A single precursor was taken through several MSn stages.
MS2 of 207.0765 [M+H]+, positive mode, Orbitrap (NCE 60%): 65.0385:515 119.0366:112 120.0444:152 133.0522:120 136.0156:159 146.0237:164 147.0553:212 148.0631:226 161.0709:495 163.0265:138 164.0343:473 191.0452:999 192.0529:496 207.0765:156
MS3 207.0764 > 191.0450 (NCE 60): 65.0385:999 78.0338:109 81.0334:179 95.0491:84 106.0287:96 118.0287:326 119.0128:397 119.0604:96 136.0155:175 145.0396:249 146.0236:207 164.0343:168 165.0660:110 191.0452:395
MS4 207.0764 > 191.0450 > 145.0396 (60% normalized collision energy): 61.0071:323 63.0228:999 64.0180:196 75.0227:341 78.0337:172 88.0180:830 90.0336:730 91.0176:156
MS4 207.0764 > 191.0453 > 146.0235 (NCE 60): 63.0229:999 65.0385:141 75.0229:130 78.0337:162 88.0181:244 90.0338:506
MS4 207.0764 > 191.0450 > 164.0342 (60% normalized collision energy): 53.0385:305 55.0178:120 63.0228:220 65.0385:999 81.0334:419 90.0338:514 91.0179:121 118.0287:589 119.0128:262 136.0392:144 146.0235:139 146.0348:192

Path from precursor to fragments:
C10H11N2O3+ -(CH4)-> C9H7N2O3+ -(CH2O2)-> C8H5N2O+
C10H11N2O3+ -(CH4)-> C9H7N2O3+ -(CH3NO)-> C8H4NO2+
C10H11N2O3+ -(CH4)-> C9H7N2O3+ -(CHN)-> C8H6NO3+
FORMULA: C10H10N2O3
SMILES: CN(C)c1nc2cc(C(=O)O)ccc2o1
